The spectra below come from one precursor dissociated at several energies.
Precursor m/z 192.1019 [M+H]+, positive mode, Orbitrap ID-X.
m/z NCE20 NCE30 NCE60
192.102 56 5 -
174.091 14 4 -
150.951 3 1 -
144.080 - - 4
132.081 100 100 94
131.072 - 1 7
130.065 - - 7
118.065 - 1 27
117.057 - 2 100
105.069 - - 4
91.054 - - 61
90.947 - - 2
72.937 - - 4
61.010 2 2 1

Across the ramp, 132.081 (C9H10N+) is the base peak at the low end and 117.057 (C8H7N+) at the high end.
Formula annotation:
C11H13NO2
Enter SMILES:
CN1CC(CC(=O)O)c2ccccc21
Substance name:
2-(1-methyl-2,3-dihydro-1H-indol-3-yl)acetic acid
